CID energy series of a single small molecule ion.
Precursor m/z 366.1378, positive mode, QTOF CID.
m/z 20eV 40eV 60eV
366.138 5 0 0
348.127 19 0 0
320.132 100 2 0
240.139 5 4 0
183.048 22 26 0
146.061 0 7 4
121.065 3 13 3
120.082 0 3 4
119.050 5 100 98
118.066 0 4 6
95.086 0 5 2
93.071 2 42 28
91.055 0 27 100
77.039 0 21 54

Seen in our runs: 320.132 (C17H22NO3S+) tops the low-energy scan, 91.055 (C7H7+) tops the high-energy scan.
Ion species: [M+H]+. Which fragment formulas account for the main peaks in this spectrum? 348.127 C18H22NO4S+, 320.132 C17H22NO3S+, 183.048 C9H11O2S+, 121.065 C8H9O+, 119.050 C8H7O+, 93.071 C7H9+, 91.055 C7H7+, 77.039 C6H5+. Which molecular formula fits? C18H23NO5S. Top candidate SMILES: CS(=O)(=O)Cc1ccccc1CNC(=O)C1(C(=O)O)CC2(CCC2)C1. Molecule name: 2-({[2-(methanesulfonylmethyl)phenyl]methyl}carbamoyl)spiro[3.3]heptane-2-carboxylic acid.
